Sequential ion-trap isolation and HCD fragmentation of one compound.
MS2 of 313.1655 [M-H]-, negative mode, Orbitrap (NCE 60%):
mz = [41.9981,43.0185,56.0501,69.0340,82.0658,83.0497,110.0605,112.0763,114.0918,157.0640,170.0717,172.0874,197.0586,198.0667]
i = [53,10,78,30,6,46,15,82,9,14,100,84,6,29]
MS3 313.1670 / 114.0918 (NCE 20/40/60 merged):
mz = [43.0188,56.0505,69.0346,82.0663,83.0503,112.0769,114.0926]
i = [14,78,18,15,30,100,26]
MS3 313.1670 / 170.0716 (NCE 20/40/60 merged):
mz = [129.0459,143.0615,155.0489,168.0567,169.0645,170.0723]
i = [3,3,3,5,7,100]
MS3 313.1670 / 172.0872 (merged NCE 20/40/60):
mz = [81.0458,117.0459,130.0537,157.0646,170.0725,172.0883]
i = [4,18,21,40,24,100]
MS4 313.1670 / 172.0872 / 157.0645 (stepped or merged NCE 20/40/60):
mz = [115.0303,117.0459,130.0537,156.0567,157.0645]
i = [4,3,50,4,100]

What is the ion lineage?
C17H21N4O2-, minus C11H9N3O gives C6H12NO-
C17H21N4O2-, minus C7H13NO2 gives C10H8N3-
C17H21N4O2-, minus C7H11NO2 gives C10H10N3-, minus CH3 gives C9H7N3-
Q: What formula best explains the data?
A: C17H22N4O2
Q: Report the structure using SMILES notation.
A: c1ccc(-c2nccn2C)cc1NC(=O)N1CCCC(CO)C1
